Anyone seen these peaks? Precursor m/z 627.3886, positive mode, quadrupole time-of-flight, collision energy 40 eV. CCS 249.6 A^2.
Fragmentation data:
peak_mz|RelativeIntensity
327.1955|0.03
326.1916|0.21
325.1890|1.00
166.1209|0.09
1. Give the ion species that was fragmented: [2M+Na]+
2. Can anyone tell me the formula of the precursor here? C36H52N4NaO4+
3. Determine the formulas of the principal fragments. 325.1890 C18H26N2NaO2+, 166.1209 C8H17NNaO+
4. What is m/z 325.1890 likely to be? C18H26N2NaO2+
5. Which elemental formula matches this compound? C18H26N2O2
6. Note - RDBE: 7
7. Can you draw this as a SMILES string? CN(CC1CCCCC1O)C(=O)NCC1Cc2ccccc21
8. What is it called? 3-({bicyclo[4.2.0]octa-1,3,5-trien-7-yl}methyl)-1-[(2-hydroxycyclohexyl)methyl]-1-methylurea
